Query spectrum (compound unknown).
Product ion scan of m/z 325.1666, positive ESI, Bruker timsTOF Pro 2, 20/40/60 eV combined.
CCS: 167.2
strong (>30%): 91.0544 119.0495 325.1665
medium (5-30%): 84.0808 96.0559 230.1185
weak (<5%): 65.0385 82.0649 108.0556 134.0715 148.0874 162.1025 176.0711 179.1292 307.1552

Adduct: [M+H]+
Formula: C18H20N4O2
Smiles: O=C(C1Cc2ccccc2O1)N1CCC(Nc2cccnn2)CC1
